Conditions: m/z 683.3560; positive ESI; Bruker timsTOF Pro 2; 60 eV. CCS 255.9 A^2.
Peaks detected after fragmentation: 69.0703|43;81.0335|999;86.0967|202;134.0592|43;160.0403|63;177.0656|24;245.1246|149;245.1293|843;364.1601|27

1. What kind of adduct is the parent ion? [2M+H]+
2. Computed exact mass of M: 341.1739
3. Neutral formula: C19H23N3O3
4. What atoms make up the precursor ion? C38H47N6O6+
5. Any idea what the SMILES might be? O=C(NCc1cccc(C(=O)NCc2ccco2)c1)NCC1CCC1
